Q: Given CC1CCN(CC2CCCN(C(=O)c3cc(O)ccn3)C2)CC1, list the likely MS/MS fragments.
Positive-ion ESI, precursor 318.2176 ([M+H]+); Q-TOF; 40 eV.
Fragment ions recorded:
94.0292 31 C5H4NO+
98.0970 5 C6H12N+
112.1126 100 C7H14N+
122.0241 28 C6H4NO2+
151.0507 6 C7H7N2O2+
165.0665 6 C8H9N2O2+
219.1132 67 C12H15N2O2+
318.2180 17 C18H28N3O2+
Collision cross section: 176.8
